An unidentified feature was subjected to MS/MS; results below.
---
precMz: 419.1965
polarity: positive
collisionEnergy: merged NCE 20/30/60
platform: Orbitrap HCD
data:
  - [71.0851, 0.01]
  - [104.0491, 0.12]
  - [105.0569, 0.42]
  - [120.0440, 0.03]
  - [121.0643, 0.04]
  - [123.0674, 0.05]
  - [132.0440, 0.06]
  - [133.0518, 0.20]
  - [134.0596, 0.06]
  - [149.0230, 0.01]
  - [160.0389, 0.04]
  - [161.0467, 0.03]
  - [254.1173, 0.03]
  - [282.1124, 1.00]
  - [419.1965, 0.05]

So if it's [M+H]+, the molecule itself is 419.1965 - 1.0073 = 418.1892 Da.
There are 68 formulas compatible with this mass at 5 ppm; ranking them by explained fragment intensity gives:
C25H26N2O4 -0.1 ppm, 100%
C15H24F2N8O4 +0.9 ppm, 100%
C18H26N8O2S -1.7 ppm, 100%
C20H27ClN6O2 +2.0 ppm, 100%
C19H27N6O3P +2.4 ppm, 100%
Tie-break: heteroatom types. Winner C25H26N2O4 (-0.1 ppm, RDBE 14); runner-up C15H24F2N8O4 needs more element kinds.
Fragment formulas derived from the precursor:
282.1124 C17H16NO3+, loss of C8H11NO
133.0518 C8H7NO+, loss of C17H20NO3
132.0440 C8H6NO+, loss of C17H21NO3
105.0569 C7H7N+, loss of C18H20NO4
104.0491 C7H6N+, loss of C18H21NO4
Fragment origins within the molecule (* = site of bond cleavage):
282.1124 *C(=O)c1cccc(NC(=O)COc2c(C)cccc2C)c1
133.0518 *CC(=O)Nc1cccc(*)c1
132.0440 *CC(=O)Nc1cccc(*)c1
What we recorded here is 3-{[(2,6-dimethylphenoxy)acetyl]amino}-N-(2-ethoxyphenyl)benzamide, with formula C25H26N2O4 and SMILES CCOc1ccccc1NC(=O)c1cccc(NC(=O)COc2c(C)cccc2C)c1.
